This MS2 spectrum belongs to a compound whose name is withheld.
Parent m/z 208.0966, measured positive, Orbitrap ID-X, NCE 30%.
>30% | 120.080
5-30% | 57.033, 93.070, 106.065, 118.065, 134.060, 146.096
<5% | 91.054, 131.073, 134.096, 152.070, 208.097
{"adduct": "[M+H]+", "formula": "C11H13NO3", "class": "Toluenes", "name": "Toloxatone", "smiles": "Cc1cccc(N2CC(CO)OC2=O)c1"}
